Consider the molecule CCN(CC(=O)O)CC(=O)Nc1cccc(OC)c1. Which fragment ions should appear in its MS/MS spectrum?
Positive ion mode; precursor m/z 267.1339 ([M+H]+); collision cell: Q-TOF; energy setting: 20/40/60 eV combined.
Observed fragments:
<mass>88.0757 116.0710 136.0760 221.1294 267.1342</mass>
<abundance>33 100 12 6 3</abundance>
